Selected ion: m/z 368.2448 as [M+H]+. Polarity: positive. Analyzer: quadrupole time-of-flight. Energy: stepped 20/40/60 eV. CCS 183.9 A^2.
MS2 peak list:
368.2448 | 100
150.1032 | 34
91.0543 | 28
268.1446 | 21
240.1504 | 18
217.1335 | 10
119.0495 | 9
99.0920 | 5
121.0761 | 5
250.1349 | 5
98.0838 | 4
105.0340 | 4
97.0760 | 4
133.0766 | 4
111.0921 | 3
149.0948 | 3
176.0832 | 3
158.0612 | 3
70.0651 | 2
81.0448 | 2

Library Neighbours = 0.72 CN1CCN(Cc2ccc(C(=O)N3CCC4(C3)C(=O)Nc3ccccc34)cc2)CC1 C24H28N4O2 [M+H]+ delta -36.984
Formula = C21H29N5O
Precursor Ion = C21H30N5O+
Fragments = 268.1446 C16H18N3O+; 150.1032 C8H12N3+; 91.0543 C7H7+
Diagnostic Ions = 105.0340 = benzoyl; 91.0543 = benzyl/tropylium
Name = 1-methyl-4-({4-[3-(1H-pyrazol-5-yl)piperidine-1-carbonyl]phenyl}methyl)piperazine
Smiles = CN1CCN(Cc2ccc(C(=O)N3CCCC(c4ccn[nH]4)C3)cc2)CC1
